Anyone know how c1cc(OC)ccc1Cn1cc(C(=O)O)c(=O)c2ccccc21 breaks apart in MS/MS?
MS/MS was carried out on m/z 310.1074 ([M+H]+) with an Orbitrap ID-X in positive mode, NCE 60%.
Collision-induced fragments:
LARGE (above 30% of base peak) | 121.0647
MEDIUM (5-30%) | 91.0541
SMALL (below 5%) | 95.0489	78.0462
